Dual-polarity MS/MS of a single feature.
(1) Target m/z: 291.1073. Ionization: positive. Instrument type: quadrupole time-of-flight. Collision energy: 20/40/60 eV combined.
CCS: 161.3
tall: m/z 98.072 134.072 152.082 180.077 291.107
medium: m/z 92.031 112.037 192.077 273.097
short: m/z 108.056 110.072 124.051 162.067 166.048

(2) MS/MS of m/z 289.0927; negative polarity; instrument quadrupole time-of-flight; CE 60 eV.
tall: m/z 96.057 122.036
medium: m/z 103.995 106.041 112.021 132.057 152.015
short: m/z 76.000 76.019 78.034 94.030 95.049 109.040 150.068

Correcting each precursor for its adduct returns 290.1000 from 291.1073 as [M+H]+; 290.1000 from 289.0927 as [M-H]-.
- Elemental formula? C11H13F3N4O2
- Major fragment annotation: from the [M+H]+ precursor, 273.097 C11H12F3N4O+, 180.077 C8H10N3O2+, 112.037 C3H5F3N+, 98.072 C4H8N3+, 92.031 C3H4F2N+
- Give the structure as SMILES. c1(NC(=O)C2CC(=O)N(CC(F)(F)F)C2)cc(C)n[nH]1
